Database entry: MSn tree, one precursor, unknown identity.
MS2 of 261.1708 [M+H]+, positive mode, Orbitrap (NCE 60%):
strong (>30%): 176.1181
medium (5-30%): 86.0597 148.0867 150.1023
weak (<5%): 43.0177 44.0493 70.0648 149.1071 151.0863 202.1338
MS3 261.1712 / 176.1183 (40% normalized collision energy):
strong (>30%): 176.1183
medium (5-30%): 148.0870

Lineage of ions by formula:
C14H21N4O+, minus C4H7NO gives C10H14N3+
Question: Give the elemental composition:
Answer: C14H20N4O
Question: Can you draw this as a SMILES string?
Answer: CC(=O)N1CCN(c2ncc3c(n2)CCCC3)CC1
